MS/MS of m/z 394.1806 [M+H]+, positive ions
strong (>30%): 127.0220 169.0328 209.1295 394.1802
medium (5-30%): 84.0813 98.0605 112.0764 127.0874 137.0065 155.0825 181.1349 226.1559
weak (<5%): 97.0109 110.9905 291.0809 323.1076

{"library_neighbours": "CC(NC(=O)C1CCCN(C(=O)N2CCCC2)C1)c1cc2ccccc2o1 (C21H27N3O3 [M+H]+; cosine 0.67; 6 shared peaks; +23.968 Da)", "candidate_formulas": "C18H32ClNO4S (-1.9 ppm), C19H27N3O4S (+2.8 ppm), C19H27F4NOS (-4.1 ppm), C17H29FNO6P (+4.3 ppm); 90 CHNOPSFCl formulas within 10 ppm", "formula": "C19H27N3O4S", "smiles": "COC(=O)CC(NC(=O)C1CCCN(C(=O)N2CCCC2)C1)c1cccs1", "instrument": "Bruker timsTOF Pro 2", "collision_energy": "20/40/60 eV combined", "ccs": "194.4"}
